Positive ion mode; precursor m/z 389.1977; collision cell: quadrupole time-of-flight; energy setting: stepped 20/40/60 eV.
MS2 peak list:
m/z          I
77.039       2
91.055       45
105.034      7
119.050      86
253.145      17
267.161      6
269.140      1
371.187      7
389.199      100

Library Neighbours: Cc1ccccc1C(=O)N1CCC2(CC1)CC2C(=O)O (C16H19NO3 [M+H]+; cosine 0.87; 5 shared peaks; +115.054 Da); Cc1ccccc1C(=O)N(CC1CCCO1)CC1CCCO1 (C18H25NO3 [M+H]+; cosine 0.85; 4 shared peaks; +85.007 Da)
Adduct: [M+H]+
Formula: C23H24N4O2
Precursor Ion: C23H25N4O2+
Fragments: 371.187 C23H23N4O+, 253.145 C15H17N4+, 119.050 C8H7O+, 105.034 C7H5O+, 91.055 C7H7+
Diagnostic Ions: 105.034 = benzoyl
Smiles: Cc1ccccc1C(=O)N1CCCC(c2n[nH]cc2NC(=O)c2ccccc2)C1
